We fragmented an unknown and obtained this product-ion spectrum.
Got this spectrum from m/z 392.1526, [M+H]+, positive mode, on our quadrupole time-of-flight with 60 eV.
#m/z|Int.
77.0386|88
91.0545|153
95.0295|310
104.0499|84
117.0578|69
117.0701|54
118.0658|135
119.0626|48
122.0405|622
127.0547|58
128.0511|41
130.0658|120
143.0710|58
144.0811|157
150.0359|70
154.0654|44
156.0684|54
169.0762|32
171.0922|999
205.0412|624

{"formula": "C21H18FN5O2", "smiles": "O=C(NCCc1ccn(-c2ccccc2)n1)c1nn(-c2ccc(F)cc2)cc1O"}
